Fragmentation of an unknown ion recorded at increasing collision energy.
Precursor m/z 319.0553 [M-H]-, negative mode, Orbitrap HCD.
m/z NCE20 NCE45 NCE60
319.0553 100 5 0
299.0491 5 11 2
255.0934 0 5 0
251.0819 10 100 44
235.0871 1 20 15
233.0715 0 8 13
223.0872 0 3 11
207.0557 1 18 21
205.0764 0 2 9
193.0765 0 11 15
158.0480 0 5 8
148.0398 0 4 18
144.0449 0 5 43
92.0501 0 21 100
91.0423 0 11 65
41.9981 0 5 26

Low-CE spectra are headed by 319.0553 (C15H12FN2O3S-); high-CE spectra are headed by 92.0501 (C6H6N-).
Q: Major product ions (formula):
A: 299.0491 C15H11N2O3S-; 144.0449 C9H6NO-; 92.0501 C6H6N-; 91.0423 C6H5N-; 41.9981 CNO-
Q: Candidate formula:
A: C15H13FN2O3S
Q: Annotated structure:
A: O=C1CCc2cc(S(=O)(=O)Nc3ccccc3)c(F)cc2N1
